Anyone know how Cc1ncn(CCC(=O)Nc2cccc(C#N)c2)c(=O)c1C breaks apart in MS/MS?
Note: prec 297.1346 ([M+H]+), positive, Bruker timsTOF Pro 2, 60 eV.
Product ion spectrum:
m=117.0452 i=100 C7H5N2+, m=102.0345 i=80 C7H4N+, m=125.0717 i=52 C6H9N2O+, m=90.0345 i=44 C6H4N+, m=98.0606 i=35, m=70.0656 i=11, m=75.0232 i=11 C6H3+, m=130.0407 i=11 C7H4N3+, m=145.0405 i=9 C8H5N2O+, m=145.0767 i=8 C9H9N2+, m=128.0500 i=7 C9H6N+, m=119.0605 i=6 C7H7N2+, m=107.0608 i=6 C6H7N2+, m=131.0604 i=3 C8H7N2+, m=101.0391 i=3, m=81.0332 i=3
